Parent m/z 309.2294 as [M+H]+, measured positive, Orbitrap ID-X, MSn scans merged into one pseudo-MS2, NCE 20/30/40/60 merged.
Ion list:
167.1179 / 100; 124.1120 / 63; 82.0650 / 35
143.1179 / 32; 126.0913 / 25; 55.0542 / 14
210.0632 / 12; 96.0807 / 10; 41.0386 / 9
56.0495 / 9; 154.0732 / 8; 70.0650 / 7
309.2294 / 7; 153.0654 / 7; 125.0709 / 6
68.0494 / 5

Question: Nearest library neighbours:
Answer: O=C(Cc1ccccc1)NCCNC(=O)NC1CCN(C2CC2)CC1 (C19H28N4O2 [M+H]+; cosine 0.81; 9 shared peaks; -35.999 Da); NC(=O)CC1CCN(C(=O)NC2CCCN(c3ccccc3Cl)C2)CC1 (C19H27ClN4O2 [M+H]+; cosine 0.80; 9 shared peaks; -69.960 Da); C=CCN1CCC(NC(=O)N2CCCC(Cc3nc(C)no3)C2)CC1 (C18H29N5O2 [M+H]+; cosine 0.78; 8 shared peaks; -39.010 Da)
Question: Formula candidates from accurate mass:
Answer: C9H28N10S (+0.7 ppm), C13H29FN4O3 (-0.8 ppm), C14H33N2O3P (-2.5 ppm), C16H28N4O2 (+2.9 ppm), C15H33ClN2O2 (-3.0 ppm)
Question: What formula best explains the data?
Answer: C16H28N4O2
Question: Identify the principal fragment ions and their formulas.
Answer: 167.1179 C9H15N2O+; 143.1179 C7H15N2O+; 126.0913 C7H12NO+; 124.1120 C8H14N+; 82.0650 C5H8N+
Question: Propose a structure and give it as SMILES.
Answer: NC(=O)CC1CCN(C(=O)NC2CCN(C3CC3)CC2)CC1
